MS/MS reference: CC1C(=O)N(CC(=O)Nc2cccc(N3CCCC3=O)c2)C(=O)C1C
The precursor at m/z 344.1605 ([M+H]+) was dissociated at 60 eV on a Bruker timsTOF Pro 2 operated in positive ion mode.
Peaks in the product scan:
83.0499 61
84.0815 20
92.0502 26
93.0576 11
106.0661 12
108.0686 15
112.0760 25
121.0768 46
159.0928 43
160.0769 14
177.1027 100
189.1027 11
CCS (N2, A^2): 182.8
